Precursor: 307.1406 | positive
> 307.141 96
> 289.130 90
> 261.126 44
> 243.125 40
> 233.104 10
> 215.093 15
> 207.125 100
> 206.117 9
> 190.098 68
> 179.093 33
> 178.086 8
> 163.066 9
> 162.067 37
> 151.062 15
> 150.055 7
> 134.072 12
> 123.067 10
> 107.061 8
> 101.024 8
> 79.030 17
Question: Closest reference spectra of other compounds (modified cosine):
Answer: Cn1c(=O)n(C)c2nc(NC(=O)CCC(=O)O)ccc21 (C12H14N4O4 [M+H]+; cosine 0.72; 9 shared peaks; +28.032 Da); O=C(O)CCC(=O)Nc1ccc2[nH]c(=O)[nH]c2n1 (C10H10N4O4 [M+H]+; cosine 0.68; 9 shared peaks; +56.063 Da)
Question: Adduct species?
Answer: [M+H]+
Question: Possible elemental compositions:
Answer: C14H18N4O4 (+1.7 ppm), C12H23N2O5P (-3.7 ppm), C14H18F4N2O (-7.2 ppm); 28 CHNOPSFCl formulas within 10 ppm
Question: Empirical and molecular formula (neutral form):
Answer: C14H18N4O4
Question: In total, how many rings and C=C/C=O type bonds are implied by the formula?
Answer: 8
Question: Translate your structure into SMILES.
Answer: CCn1c(=O)n(CC)c2nc(NC(=O)CCC(=O)O)ccc21
Question: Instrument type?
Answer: Bruker timsTOF Pro 2
Question: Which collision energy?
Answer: stepped 20/40/60 eV
Question: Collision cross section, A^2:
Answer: 170.5
